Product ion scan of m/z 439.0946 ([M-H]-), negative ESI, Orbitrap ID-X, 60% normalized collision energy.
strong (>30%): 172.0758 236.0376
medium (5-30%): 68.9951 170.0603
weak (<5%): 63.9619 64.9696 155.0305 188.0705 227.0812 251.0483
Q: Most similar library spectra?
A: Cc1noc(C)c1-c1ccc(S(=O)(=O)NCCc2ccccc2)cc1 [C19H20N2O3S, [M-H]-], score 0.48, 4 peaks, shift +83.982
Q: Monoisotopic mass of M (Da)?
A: 440.1018
Q: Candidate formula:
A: C20H19F3N2O4S
Q: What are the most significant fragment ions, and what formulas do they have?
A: 236.0376 C11H10NO3S-, 68.9951 CF3-, 63.9619 O2S-
Q: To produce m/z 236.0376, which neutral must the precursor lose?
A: C9H8F3NO
Q: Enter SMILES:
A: O=C1CCc2cc(S(=O)(=O)NCC(O)(c3ccccc3)C(F)(F)F)cc3c2N1CC3
